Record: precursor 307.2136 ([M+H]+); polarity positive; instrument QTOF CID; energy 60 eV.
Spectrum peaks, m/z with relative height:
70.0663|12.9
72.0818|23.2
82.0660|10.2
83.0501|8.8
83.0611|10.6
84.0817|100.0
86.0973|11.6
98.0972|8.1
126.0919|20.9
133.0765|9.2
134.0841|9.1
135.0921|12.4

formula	C16H26N4O2
groups	lactam, tertiary amine, imidazole
name	1-ethyl-4-{[(2R,3S)-2-(1-methyl-1H-imidazol-2-yl)oxolan-3-yl]methyl}-1,4-diazepan-2-one
smiles	CCN1CCCN(CC2CCOC2c2nccn2C)CC1=O
